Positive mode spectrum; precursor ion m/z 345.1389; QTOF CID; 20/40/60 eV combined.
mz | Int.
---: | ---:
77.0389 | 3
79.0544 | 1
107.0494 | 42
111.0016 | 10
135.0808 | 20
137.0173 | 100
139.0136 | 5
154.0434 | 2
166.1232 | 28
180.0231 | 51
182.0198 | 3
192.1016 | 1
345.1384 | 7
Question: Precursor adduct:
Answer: [M+H]+
Question: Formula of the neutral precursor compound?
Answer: C17H20N4O2S
Question: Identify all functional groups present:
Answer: phenol, urea, benzene ring, imidazole, thiazole
Question: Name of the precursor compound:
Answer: 1-[1-(4-hydroxyphenyl)propan-2-yl]-3-({imidazo[2,1-b][1,3]thiazol-6-yl}methyl)-1-methylurea
Question: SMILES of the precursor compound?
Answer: CC(Cc1ccc(O)cc1)N(C)C(=O)NCc1cn2ccsc2n1
